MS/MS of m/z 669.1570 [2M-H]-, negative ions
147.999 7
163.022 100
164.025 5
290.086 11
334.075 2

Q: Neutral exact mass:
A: 335.0827
Q: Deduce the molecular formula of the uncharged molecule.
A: C16H17NO5S
Q: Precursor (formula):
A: C32H33N2O10S2-
Q: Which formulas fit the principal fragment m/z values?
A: 290.086 C15H16NO3S-; 163.022 C9H7OS-; 147.999 C8H4OS-
Q: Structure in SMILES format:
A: COc1ccc2cc(C(=O)N3CCOCC3CC(=O)O)sc2c1
Q: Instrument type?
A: Bruker timsTOF Pro 2
Q: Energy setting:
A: 60 eV
Q: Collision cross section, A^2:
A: 241.3
